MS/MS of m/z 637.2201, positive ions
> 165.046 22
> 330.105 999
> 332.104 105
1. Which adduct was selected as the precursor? [2M+Na]+
2. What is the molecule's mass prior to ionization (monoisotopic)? 307.1155
3. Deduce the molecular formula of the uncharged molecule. C15H18FN3OS
4. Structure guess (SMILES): Cc1nc(CN(C)C(=O)NC(C)c2ccc(F)cc2)cs1
5. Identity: 1-[1-(4-fluorophenyl)ethyl]-3-methyl-3-[(2-methyl-1,3-thiazol-4-yl)methyl]urea
6. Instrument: Bruker timsTOF Pro 2
7. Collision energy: 20/40/60 eV combined
8. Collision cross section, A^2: 232.2
